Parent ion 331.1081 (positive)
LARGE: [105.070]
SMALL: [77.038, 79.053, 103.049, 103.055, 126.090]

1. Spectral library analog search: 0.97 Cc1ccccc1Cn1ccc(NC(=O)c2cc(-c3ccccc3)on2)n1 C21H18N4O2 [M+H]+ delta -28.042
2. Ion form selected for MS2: [M+Na]+
3. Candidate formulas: C15H20N2O3S (-1.9 ppm), C15H18ClFN4 (-4.9 ppm), C15H17FN2O4 (+5.3 ppm), C13H19F3N2OS (+6.0 ppm), C13H25O4PS (-7.3 ppm); 42 CHNOPSFCl formulas within 10 ppm
4. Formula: C15H20N2O3S
5. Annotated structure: Cc1ccccc1CS(=O)(=O)Cc1noc(C(C)(C)C)n1
6. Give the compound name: 5-tert-butyl-3-{[(2-methylphenyl)methanesulfonyl]methyl}-1,2,4-oxadiazole
7. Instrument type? Bruker timsTOF Pro 2
8. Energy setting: 40 eV
9. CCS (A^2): 181.0
